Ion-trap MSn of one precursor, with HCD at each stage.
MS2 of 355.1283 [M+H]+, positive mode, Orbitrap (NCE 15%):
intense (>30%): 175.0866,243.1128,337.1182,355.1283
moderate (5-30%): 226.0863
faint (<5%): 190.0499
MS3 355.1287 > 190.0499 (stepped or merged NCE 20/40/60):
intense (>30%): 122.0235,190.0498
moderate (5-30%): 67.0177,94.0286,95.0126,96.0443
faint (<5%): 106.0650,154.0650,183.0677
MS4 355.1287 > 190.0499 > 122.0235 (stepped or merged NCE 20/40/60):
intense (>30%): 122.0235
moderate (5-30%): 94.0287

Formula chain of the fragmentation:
C19H19N2O5+ -(C9H11NO2)-> C10H8NO3+ -(C4H4O)-> C6H4NO2+
Q: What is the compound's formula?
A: C19H18N2O5
Q: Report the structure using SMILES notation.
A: c1(C2=NN(C(=O)C3CC3C(=O)O)C(c3ccco3)C2)ccc(OC)cc1
